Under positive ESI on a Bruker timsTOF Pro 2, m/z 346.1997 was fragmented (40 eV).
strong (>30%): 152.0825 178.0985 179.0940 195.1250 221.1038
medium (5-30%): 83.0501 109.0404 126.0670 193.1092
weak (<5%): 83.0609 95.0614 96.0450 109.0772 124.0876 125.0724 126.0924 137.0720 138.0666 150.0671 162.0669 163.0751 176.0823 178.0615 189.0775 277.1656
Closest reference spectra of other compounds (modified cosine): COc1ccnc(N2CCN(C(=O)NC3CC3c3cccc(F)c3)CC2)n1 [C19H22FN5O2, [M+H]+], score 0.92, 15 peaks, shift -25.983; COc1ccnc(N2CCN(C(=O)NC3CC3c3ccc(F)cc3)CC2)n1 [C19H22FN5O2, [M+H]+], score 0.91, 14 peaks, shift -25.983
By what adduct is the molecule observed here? [M+H]+
Exact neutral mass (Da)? 345.1913
Write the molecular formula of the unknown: C16H23N7O2
Structure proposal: COc1ccnc(N2CCN(C(=O)C(C(C)C)n3cncn3)CC2)n1
